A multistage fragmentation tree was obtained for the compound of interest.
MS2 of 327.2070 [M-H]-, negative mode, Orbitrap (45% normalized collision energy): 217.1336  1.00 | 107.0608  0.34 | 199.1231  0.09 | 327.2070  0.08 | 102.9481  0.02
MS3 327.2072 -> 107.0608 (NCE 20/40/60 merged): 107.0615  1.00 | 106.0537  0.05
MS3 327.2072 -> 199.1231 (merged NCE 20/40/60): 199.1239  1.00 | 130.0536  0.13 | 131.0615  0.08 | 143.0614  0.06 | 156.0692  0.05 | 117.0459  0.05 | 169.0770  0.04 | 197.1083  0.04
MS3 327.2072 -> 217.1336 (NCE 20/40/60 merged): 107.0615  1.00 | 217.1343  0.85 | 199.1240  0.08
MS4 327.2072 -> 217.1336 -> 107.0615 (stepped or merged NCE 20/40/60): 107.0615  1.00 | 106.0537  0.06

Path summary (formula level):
C20H27N2O2- -(C14H20O2)-> C6H7N2-
C20H27N2O2- -(C7H12O2)-> C13H15N2-
C20H27N2O2- -(C7H10O)-> C13H17N2O- -(C7H10O)-> C6H7N2-
1. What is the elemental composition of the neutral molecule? C20H28N2O2
2. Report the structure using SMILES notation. O=C(Nc1ccccc1NC(=O)C1CCCCC1)C1CCCCC1
